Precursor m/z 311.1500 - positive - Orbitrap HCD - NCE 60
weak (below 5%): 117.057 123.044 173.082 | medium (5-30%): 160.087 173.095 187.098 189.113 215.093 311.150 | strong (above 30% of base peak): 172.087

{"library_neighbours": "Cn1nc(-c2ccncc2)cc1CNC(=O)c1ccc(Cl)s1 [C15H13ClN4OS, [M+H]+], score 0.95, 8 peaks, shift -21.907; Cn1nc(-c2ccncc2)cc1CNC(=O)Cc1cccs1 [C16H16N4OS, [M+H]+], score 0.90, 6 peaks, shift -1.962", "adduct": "[M+H]+", "formula": "C17H18N4O2", "smiles": "Cc1cc(C(=O)NCc2cc(-c3ccncc3)nn2C)c(C)o1"}
